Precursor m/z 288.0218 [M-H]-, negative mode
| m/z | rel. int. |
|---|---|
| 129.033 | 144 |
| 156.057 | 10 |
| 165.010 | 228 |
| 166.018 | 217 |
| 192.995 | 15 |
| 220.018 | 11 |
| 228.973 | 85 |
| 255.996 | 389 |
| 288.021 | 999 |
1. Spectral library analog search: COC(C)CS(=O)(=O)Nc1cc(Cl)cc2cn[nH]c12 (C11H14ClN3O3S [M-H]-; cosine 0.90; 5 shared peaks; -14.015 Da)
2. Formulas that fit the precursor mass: C10H12ClN3O3S (+1.0 ppm), C11H5ClFN7 (+4.1 ppm), C6H10F3N5OS2 (+4.1 ppm), C8H17ClNO4PS (-4.7 ppm), C12H10ClF2NO3 (-9.2 ppm); 50 CHNOPSFCl formulas within 10 ppm
3. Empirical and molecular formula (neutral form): C10H12ClN3O3S
4. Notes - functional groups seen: methoxy, aniline nitrogen, sulfonamide, benzene ring, pyrazole, aryl chloride
5. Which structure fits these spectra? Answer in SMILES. COCCS(=O)(=O)Nc1ccc2[nH]ncc2c1Cl
6. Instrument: Bruker timsTOF Pro 2
7. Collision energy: 20/40/60 eV combined
8. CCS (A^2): 160.5
